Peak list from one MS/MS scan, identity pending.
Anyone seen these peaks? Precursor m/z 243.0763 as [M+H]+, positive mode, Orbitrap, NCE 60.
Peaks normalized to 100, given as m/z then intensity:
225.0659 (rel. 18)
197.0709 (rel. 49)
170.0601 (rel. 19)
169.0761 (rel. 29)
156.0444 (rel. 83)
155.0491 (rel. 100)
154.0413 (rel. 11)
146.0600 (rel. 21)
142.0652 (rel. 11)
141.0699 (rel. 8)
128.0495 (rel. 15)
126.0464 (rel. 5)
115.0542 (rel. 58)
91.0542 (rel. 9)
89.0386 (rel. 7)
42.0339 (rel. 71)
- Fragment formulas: 225.0659 C13H9N2O2+, 197.0709 C12H9N2O+, 169.0761 C11H9N2+, 91.0542 C7H7+, 89.0386 C7H5+
- List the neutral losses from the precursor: H2O (water) to 225.0659; CH2O2 (formic acid (or H2O + CO)) to 197.0709
- Based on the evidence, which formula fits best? C13H10N2O3
- Rings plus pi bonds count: 10
- Resolved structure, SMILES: Cn1cc(C(=O)O)c(-c2coc3ccccc23)n1
